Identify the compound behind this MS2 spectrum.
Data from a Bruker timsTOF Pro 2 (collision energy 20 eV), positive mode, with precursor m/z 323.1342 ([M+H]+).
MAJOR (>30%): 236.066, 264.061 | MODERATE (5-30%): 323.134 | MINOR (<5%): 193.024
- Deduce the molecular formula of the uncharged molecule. C15H19FN4OS
- Structure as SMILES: CC(C)NC(=O)CN(C)c1nnc(Cc2ccc(F)cc2)s1
